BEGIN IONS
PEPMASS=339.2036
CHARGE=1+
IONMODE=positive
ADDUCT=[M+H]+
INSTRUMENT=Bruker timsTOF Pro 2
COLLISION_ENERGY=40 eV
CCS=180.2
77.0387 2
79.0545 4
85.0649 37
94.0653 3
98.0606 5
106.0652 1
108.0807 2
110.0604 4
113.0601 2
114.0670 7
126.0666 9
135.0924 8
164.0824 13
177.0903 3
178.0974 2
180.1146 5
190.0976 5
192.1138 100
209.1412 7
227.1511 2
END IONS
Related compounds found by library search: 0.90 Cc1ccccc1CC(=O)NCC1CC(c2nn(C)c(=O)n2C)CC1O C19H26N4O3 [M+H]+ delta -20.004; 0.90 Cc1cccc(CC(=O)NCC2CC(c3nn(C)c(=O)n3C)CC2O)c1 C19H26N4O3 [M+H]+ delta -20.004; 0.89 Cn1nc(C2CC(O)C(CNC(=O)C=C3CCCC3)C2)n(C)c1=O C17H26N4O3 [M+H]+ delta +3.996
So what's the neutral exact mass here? 338.1954
Which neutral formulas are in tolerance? C16H26N4O4 (+2.7 ppm), C15H30O8 (+6.7 ppm), C17H27FN4S (+6.7 ppm), C13H30N4O4S (-7.3 ppm), C14H25F3N4O2 (+9.9 ppm); 27 CHNOPSFCl formulas within 10 ppm
Which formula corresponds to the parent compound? C16H26N4O4
Formula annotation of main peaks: 192.1138 C10H14N3O+, 164.0824 C8H10N3O+, 85.0649 C5H9O+
Structure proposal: COC1(C(=O)NCC2CC(c3nn(C)c(=O)n3C)CC2O)CCC1
